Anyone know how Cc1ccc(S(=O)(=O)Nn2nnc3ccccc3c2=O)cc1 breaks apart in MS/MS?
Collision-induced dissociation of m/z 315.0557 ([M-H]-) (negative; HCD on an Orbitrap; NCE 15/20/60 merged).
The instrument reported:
mz=155.0163, RelativeIntensity=100
mz=132.0321, RelativeIntensity=39
mz=63.9618, RelativeIntensity=28, annotation=O2S-
mz=91.0546, RelativeIntensity=9
mz=107.0496, RelativeIntensity=2
